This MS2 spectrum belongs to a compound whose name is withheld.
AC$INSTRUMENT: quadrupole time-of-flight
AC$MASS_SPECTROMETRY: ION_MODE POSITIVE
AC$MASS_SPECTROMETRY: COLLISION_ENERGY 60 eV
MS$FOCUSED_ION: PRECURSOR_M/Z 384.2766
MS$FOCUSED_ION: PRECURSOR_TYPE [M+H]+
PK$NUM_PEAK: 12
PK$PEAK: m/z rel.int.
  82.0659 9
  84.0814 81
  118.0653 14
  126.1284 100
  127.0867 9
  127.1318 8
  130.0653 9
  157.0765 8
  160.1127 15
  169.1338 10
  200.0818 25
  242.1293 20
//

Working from [M+H]+: M = 384.2766 - 1.0073 = 383.2693 Da.
10 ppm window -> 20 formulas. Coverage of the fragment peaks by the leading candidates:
C19H34FN5O2 -0.9 ppm, 77%
C22H33N5O +2.1 ppm, 97%
C20H38N3O2P -2.2 ppm, 77%
C17H33F4N5 +5.5 ppm, 76%
C19H37N5OS -6.7 ppm, 77%
Assigned: C22H33N5O; ppm error +2.1; rings + double bonds 9.
Product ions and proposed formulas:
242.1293 C14H16N3O+, loss of C8H18N2
200.0818 C11H10N3O+, loss of C11H24N2
169.1338 C9H17N2O+, loss of C13H17N3
127.0867 C6H11N2O+, loss of C16H23N3
126.1284 C8H16N+, loss of C14H18N4O
84.0814 C5H10N+, loss of C17H24N4O; tetrahydropyridinium (piperidine type)
82.0659 C5H8N+, loss of C17H26N4O
Q: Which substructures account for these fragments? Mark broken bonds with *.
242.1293 *C(=O)Nc1cnn(-c2ccccc2C)c1C(C)C
200.0818 *C(=O)Nc1cnn(-c2ccccc2C)c1*
169.1338 *C(=O)NC1CCN(C(C)C)CC1
127.0867 *C(=O)NC1CCN(*)CC1
Conclusion: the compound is Cc1ccccc1-n1ncc(NC(=O)NC2CCN(C(C)C)CC2)c1C(C)C, formula C22H33N5O.
